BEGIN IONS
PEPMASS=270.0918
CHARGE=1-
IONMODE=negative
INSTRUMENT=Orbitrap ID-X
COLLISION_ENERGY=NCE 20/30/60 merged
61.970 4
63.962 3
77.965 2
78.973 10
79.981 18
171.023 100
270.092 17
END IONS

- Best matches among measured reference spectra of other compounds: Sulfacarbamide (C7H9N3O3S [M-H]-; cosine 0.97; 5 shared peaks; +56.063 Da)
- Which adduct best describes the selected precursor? [M-H]-
- Formula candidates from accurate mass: C11H17N3O3S (+0.1 ppm), C11H14F5NO (-1.8 ppm), C12H10FN7 (+3.3 ppm), C8H15F2N3O5 (+4.1 ppm), C8H18FN3O4S (-4.2 ppm); 13 CHNOPSFCl formulas within 5 ppm
- Anyone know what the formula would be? C11H17N3O3S
- Which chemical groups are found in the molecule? aniline nitrogen, sulfonamide, urea, benzene ring
- What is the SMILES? CCCCNC(=O)NS(=O)(=O)c1ccc(N)cc1
- Compound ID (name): Carbutamide
